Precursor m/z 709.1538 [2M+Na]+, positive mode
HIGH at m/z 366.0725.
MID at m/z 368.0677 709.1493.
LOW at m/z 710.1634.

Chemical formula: C14H18FN3O2S2. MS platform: Bruker timsTOF Pro 2. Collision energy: 20 eV. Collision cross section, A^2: 247.1.
